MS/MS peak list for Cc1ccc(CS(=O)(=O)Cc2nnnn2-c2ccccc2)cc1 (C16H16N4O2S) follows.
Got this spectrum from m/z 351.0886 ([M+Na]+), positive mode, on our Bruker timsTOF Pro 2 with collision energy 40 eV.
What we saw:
105.070 100
131.060 23
79.054 8
77.038 7
103.053 4
104.050 4
78.042 4
77.036 3
125.018 3
132.069 2
131.981 2
252.064 2
